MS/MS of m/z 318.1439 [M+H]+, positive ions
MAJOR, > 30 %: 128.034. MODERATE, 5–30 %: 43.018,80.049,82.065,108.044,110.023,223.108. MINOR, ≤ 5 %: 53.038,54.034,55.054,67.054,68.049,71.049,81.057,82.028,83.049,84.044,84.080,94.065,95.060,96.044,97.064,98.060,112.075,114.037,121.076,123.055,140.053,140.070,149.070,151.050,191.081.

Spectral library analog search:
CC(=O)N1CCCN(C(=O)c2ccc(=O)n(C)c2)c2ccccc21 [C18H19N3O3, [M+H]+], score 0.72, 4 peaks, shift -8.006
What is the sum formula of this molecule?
C16H19N3O4
Major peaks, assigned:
223.108 C11H15N2O3+; 108.044 C6H6NO+; 43.018 C2H3O+
Identify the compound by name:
3-{[(2S,4R)-4-methoxy-1-(5-methyl-1,2-oxazole-3-carbonyl)pyrrolidin-2-yl]methoxy}pyridine
Structure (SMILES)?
COC1CC(COc2cccnc2)N(C(=O)c2cc(C)on2)C1
Which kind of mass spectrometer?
Orbitrap ID-X
CE:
NCE 60%
